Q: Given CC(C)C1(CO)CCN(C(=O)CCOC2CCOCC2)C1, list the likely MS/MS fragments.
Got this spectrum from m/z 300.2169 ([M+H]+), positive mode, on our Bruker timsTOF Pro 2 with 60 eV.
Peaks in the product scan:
70.0660	15	C4H8N+
79.0551	16	C6H7+
81.0708	27	C6H9+
82.0650	16	C5H8N+
83.0854	14	C6H11+
84.0817	28	C5H10N+
95.0863	16	C7H11+
96.0811	13	C6H10N+
97.1017	22	C7H13+
109.1023	43	C8H13+
110.0969	27	C7H12N+
124.1126	22	C8H14N+
126.1291	68	C8H16N+
144.1391	100	C8H18NO+
170.1545	19	C10H20NO+
198.1499	34	C11H20NO2+
Collision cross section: 177.0
